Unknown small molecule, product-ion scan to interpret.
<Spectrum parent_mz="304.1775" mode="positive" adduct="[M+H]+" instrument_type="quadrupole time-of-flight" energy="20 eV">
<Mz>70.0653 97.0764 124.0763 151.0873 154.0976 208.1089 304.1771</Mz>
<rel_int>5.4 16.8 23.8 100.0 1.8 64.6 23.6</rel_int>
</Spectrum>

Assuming [M+H]+, what neutral mass results? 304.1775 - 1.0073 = 303.1702 Da.
14 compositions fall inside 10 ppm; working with C15H21N5O2 (+2.3 ppm; RDBE 8).
Given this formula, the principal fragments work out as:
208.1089 C10H14N3O2+, loss of C5H8N2
151.0873 C8H11N2O+, loss of C7H11N3O
124.0763 C7H10NO+, loss of C8H12N4O
97.0764 C5H9N2+, loss of C10H13N3O2
70.0653 C4H8N+, loss of C11H14N4O2; pyrrolinium (proline/pyrrolidine immonium)
Possible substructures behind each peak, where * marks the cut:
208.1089 *CCC(=O)N1CCCC1c1noc(C)n1
151.0873 *C(=O)CCn1nc(C)cc1C
124.0763 *CCC(=O)N1CCCC1*
97.0764 *n1nc(C)cc1C
Result: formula C15H21N5O2, SMILES Cc1cc(C)n(CCC(=O)N2CCCC2c2noc(C)n2)n1
Stereo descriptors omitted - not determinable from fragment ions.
